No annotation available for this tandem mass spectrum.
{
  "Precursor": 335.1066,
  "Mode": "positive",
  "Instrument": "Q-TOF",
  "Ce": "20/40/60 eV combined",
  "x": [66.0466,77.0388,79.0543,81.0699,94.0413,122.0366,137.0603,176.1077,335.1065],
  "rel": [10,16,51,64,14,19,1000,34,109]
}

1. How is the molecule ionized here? [M+H]+
2. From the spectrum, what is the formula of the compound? C16H18N2O4S
3. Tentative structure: CCc1oc(C(=O)N(c2ncc(C(=O)OC)s2)C2CC2)cc1C
